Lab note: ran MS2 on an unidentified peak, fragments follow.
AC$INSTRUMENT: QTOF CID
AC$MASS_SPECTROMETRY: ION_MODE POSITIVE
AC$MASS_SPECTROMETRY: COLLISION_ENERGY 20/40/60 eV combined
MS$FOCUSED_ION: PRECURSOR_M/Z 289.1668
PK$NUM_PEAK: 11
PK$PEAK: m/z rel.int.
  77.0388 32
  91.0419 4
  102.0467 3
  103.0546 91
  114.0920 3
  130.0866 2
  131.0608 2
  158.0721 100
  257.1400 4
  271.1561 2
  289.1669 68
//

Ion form [M+H]+; neutral M computed as 289.1668 - 1.0073 = 288.1595.
At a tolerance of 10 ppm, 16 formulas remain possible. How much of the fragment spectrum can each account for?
C8H20N10S +0.7 ppm, 53%
C15H20N4O2 +3.1 ppm, 100%
C8H17FN10O +8.5 ppm, 54%
Consensus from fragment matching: C15H20N4O2 (+3.1 ppm error, RDBE 8).
Fragments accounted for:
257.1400 C14H17N4O+, loss of methanol (CH4O)
158.0721 C9H8N3+, loss of C6H13NO2
91.0419 C6H5N+, loss of C9H16N3O2
77.0388 C6H5+, loss of C9H16N4O2; phenyl
Which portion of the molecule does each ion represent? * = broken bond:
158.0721 *Cc1cnn(-c2ccccc2)n1
77.0388 *c1ccccc1
Structure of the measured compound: [(2S,4S)-4-methoxy-1-[(2-phenyl-2H-1,2,3-triazol-4-yl)methyl]pyrrolidin-2-yl]methanol, C15H20N4O2, c1ccccc1-n1ncc(CN2CC(OC)CC2CO)n1.
